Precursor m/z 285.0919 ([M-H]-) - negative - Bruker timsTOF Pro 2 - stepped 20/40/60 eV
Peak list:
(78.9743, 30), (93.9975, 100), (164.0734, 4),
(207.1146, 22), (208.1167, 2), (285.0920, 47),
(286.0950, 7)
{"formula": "C12H18N2O4S", "smiles": "COCc1ccc(C(=O)NCCNS(C)(=O)=O)cc1"}
